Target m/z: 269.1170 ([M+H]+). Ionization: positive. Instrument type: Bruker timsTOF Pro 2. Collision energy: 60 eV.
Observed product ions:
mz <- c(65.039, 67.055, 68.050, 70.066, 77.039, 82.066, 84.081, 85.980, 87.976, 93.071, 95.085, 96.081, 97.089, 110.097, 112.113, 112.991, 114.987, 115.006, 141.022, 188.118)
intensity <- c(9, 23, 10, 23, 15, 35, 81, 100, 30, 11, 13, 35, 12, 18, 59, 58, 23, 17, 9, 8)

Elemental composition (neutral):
C12H17ClN4O
Proposed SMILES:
C1CCN(C(=O)c2ncncc2Cl)C(C(C)N)C1
